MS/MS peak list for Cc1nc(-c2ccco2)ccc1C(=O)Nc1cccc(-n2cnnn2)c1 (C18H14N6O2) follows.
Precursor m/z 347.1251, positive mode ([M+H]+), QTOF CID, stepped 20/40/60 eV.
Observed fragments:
77.039	108	C6H5+
103.055	282
117.058	70	C8H7N+
128.050	29	C9H6N+
130.066	415	C9H8N+
131.050	120
132.080	34	C9H10N+
140.050	37	C10H6N+
157.053	27
158.061	719	C10H8NO+
186.056	645	C11H8NO2+
319.120	999
